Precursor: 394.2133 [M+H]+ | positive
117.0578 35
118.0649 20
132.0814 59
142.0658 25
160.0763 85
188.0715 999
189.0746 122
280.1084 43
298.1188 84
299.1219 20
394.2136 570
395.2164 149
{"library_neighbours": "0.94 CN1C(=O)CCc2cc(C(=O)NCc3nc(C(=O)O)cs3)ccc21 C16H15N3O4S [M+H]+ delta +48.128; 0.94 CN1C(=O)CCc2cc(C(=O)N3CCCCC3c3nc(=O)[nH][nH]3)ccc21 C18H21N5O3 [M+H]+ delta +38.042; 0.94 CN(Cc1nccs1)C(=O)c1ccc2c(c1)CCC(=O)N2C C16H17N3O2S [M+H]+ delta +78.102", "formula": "C23H27N3O3", "fragments": "298.1188 C16H16N3O3+, 280.1084 C16H14N3O2+, 188.0715 C11H10NO2+, 160.0763 C10H10NO+, 132.0814 C9H10N+", "smiles": "CN1C(=O)CCc2cc(C(=O)Nc3ncccc3OCC3CCCCC3)ccc21", "instrument": "Bruker timsTOF Pro 2", "collision_energy": "stepped 20/40/60 eV", "ccs": "203.8"}
